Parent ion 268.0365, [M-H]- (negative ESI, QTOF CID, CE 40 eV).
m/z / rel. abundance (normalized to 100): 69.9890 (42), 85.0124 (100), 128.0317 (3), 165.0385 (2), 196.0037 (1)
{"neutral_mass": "269.0434", "precursor_ion": "C11H8F2N3OS-", "formula": "C11H9F2N3OS", "groups": "amide; benzene ring; aryl fluoride", "smiles": "CCc1nnsc1C(=O)Nc1ccc(F)c(F)c1"}
